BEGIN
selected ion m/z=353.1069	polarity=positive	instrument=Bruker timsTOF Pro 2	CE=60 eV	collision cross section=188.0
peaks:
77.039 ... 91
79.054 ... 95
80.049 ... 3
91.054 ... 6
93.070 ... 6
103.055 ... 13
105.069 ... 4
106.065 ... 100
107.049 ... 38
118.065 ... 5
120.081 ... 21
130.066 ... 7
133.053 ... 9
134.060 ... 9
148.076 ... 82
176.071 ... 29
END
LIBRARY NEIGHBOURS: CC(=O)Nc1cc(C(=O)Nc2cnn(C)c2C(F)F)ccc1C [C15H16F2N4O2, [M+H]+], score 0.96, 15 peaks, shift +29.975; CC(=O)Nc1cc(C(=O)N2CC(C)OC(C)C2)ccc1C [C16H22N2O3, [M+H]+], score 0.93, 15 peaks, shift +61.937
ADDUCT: [M+H]+
CANDIDATE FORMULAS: C18H16N4O2S (+0.6 ppm), C10H20F3N2O6P (-4.2 ppm), C15H18Cl2N6 (+7.5 ppm); 111 CHNOPSFCl formulas within 10 ppm
FORMULA: C18H16N4O2S
PRECURSOR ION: C18H17N4O2S+
DIAGNOSTIC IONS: 77.039 = phenyl
SMILES: CC(=O)Nc1cc(C(=O)Nc2nc(-c3ccccc3)ns2)ccc1C
NAME: 3-acetamido-4-methyl-N-(3-phenyl-1,2,4-thiadiazol-5-yl)benzamide
